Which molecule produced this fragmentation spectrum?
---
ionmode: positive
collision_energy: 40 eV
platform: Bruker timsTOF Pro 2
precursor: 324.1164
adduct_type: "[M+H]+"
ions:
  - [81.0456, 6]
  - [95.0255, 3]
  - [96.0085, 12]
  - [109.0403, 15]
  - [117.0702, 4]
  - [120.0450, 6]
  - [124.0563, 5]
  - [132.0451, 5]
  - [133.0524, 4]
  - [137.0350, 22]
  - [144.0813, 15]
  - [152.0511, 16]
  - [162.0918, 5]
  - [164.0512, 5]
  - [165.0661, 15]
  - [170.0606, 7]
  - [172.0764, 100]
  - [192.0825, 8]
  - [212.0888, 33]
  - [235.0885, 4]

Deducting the [M+H]+ adduct from the precursor gives 324.1164 - 1.0073 = 323.1091 Da.
Elemental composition C15H15F2N3O3 (+3.0 ppm, RDBE 9), picked from 54 formulas within 10 ppm.
Diagnostic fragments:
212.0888 C11H12F2NO+, loss of C4H4N2O2
170.0606 C11H8NO+, loss of C4H8F2N2O2
165.0661 C8H9N2O2+, loss of C7H7F2NO
152.0511 C8H7FNO+, loss of C7H9FN2O2
144.0813 C10H10N+, loss of C5H6F2N2O3
137.0350 C6H5N2O2+, loss of C9H11F2NO
96.0085 C4H2NO2+, loss of C11H14F2N2O
Fragment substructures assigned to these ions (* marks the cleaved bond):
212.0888 *C1CCN(c2ccccc2OC(F)F)C1
165.0661 *CCC(C*)NC(=O)c1ccon1
144.0813 *c1ccccc1N1CCC(*)C1
96.0085 *C(=O)c1ccon1
Result: N-{1-[2-(difluoromethoxy)phenyl]pyrrolidin-3-yl}-1,2-oxazole-3-carboxamide | C15H15F2N3O3 | O=C(NC1CCN(c2ccccc2OC(F)F)C1)c1ccon1
